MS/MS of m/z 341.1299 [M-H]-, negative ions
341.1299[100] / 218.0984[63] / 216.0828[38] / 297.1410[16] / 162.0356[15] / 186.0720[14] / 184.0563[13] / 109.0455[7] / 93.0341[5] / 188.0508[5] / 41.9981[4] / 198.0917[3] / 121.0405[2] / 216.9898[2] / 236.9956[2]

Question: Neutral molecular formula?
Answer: C19H19FN2O3
Question: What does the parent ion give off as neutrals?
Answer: CO2 (carbon dioxide) to 297.1410
Question: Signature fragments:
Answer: 41.9981 = cyanate
Question: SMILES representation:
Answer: O=C(O)c1cccc(C(=O)N2CCCCC2Cc2ccc(F)cc2)n1
Question: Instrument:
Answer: Orbitrap ID-X
Question: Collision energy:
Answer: merged NCE 20/30/60
